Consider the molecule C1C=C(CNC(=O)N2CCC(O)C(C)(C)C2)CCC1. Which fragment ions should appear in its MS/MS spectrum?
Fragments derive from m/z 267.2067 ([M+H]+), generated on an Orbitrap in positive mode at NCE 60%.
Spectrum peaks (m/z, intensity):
-----
55.054 / 50
57.070 / 34
67.054 / 84
70.065 / 67
82.028 / 21
95.085 / 100
112.112 / 51
138.091 / 54
-----
